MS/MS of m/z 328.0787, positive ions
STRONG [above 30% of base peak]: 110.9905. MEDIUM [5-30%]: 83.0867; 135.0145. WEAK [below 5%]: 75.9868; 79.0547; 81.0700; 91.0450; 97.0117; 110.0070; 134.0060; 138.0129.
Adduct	[M+H]+
Candidate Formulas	C11H17ClF2N3O2P (-0.2 ppm), C13H17N3O3S2 (+0.9 ppm), C13H12ClF2N5O (+4.8 ppm), C14H18NO4PS (+6.1 ppm); 74 CHNOPSFCl formulas within 10 ppm
Formula	C13H17N3O3S2
Precursor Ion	C13H18N3O3S2+
Fragments	110.9905 C5H3OS+, 83.0867 C6H11+
Smiles	C(NS(=O)(=O)CC1(C)CCC1)c1noc(-c2cccs2)n1
Instrument	Bruker timsTOF Pro 2
Collision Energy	60 eV
Ccs	173.8
